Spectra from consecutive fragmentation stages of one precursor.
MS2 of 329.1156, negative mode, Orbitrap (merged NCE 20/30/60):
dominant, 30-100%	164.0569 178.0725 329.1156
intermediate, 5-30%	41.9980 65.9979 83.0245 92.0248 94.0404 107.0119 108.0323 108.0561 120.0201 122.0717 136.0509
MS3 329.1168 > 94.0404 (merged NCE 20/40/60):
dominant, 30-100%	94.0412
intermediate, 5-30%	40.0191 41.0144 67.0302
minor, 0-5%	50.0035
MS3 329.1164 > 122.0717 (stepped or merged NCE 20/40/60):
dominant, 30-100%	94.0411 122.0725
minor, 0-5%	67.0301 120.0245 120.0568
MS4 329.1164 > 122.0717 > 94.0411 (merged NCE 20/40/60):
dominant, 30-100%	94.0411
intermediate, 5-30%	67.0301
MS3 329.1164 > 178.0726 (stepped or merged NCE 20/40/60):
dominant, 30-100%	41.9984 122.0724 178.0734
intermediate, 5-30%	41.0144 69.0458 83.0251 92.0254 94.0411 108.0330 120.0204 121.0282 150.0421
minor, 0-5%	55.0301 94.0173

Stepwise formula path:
C15H14FN6O2- -(C8H6FNO)-> C7H8N5O-
- Name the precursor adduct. [M-H]-
- Neutral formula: C15H15FN6O2
- What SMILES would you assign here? CCn1nnc2c(=O)n(CC(=O)NCc3ccc(F)cc3)cnc21
